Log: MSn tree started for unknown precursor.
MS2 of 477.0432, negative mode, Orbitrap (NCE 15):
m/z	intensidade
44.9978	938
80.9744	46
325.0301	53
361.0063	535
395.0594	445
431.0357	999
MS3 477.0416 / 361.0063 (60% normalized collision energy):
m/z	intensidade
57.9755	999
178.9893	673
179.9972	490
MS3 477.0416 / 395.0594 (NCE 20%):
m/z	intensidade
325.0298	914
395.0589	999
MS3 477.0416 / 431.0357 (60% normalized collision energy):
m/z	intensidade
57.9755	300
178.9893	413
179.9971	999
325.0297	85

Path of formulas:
C15H15ClF5N4O4S-, minus CH3ClO2 gives C14H12F5N4O2S-
C15H15ClF5N4O4S-, minus CH2O2 gives C14H13ClF5N4O2S-
Adduct: [M+HCOO]-
Formula: C14H14ClF5N4O2S
Smiles: c1(COC)nn2c(CN3CC(CC(F)(F)Cl)CC3=O)c(C(F)(F)F)nc2s1
Name: Padsevonil
